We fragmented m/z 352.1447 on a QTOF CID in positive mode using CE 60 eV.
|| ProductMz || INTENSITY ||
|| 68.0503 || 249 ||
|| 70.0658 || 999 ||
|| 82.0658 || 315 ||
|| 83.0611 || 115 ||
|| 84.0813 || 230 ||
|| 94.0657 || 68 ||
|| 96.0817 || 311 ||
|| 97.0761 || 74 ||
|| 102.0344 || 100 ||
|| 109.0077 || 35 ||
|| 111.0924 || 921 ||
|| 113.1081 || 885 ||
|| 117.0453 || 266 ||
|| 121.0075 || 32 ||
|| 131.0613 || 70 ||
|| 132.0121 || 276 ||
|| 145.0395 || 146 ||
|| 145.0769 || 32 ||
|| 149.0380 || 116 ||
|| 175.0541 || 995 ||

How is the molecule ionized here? [M+H]+. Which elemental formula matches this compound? C15H21N5O3S. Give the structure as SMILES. N#Cc1cccc(NC(=O)CCN2CCC(NS(N)(=O)=O)CC2)c1.
